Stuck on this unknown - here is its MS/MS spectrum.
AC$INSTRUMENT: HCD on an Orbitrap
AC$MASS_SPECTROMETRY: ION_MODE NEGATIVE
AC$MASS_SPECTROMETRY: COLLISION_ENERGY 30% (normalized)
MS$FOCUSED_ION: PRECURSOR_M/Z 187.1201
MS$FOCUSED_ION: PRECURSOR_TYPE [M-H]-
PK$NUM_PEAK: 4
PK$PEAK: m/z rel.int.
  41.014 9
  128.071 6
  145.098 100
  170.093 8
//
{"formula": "C7H16N4O2", "smiles": "NC(N)=NCCCCC(N)C(=O)O", "name": "L-Homoarginine"}
